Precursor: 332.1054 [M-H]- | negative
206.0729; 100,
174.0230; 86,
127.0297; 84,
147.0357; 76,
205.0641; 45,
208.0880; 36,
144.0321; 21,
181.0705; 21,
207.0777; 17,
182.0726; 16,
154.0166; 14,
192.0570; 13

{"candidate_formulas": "C16H16FN3O4 (+0.6 ppm), C16H22ClF2NS (-0.8 ppm), C10H20N7O2PS (-3.0 ppm), C17H17F2N3S (+4.7 ppm); 69 CHNOPSFCl formulas within 10 ppm", "formula": "C16H16FN3O4", "fragments": "147.0357 C8H4FN2-, 144.0321 C5H6NO4-, 127.0297 C8H3N2-", "smiles": "COCC1(C(=O)O)CCCN1C(=O)c1cc(F)cc2nccnc12", "instrument": "Bruker timsTOF Pro 2", "collision_energy": "60 eV", "ccs": "171.5"}
